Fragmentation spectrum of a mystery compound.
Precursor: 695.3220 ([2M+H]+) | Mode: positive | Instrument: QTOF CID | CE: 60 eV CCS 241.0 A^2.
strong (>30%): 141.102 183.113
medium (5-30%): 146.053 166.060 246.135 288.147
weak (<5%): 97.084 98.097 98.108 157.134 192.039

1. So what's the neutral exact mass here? 347.1569
2. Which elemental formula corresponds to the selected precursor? C28H41F6N10O4+
3. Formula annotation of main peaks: 246.135 C12H16N5O+, 183.113 C9H15N2O2+, 157.134 C8H17N2O+, 146.053 C5H6F2N3+, 141.102 C7H13N2O+
4. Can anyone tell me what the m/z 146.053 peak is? C5H6F2N3+
5. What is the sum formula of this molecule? C14H20F3N5O2
6. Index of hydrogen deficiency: 6
7. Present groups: amide; urea; piperidine; pyrazole; trifluoromethyl
8. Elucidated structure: CC(=O)N1CCC(CNC(=O)Nc2cn(C)nc2C(F)(F)F)CC1
